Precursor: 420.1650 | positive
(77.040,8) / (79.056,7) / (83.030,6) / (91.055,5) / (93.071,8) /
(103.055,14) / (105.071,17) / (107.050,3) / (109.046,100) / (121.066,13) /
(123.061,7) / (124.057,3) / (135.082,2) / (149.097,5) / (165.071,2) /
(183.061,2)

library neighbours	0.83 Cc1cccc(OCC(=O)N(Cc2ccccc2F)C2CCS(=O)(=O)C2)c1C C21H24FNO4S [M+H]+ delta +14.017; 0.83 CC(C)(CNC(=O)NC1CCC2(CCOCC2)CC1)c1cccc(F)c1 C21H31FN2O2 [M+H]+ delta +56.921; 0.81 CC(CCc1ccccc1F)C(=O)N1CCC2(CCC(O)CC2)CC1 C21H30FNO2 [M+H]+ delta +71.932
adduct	[M+H]+
formula	C22H26FNO4S
fragments	109.046 C7H6F+
smiles	CCc1ccc(OC(C)C(=O)N(Cc2ccccc2F)C2CCS(=O)(=O)C2)cc1
instrument	Bruker timsTOF Pro 2
collision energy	60 eV
ccs	198.4
